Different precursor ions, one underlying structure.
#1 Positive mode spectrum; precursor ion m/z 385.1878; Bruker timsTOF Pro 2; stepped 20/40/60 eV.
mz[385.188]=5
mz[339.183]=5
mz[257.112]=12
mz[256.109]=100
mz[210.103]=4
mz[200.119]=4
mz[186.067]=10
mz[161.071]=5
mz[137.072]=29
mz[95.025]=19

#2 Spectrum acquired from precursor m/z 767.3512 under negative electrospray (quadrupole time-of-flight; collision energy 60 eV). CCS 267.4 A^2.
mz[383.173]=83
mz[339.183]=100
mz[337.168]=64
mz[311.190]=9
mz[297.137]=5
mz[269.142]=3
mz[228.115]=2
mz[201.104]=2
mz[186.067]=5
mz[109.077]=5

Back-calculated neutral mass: 384.1805 from 385.1878 as [M+H]+; 384.1792 from 767.3512 as [2M-H]-.
Formula	C20H24N4O4
Fragments	from the [2M-H]- precursor, 339.183 C19H23N4O2-, 337.168 C19H21N4O2-, 311.190 C18H23N4O-, 297.137 C16H17N4O2-, 186.067 C10H8N3O-
Smiles	CC(C)n1ccc(C(=O)Nc2cccc(C(=O)N3CCCCC3C(=O)O)c2)n1
Name	1-{3-[1-(propan-2-yl)-1H-pyrazole-3-amido]benzoyl}piperidine-2-carboxylic acid
